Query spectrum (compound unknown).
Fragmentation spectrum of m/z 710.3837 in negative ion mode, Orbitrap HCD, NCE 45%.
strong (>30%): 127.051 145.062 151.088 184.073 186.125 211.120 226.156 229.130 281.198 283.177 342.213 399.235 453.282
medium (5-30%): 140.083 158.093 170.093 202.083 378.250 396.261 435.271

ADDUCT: [M-H]-
FORMULA: C31H53N9O10
RDBE: 10
SMILES: N(C(=O)C(NC(=O)CNC(=O)C(CC(C)C)NC(=O)C1CCCN1C(=O)CN)C(C)CC)C(C)C(=O)NCC(=O)NC(CCC(N)=O)C(=O)O
NAME: Gplgiagq
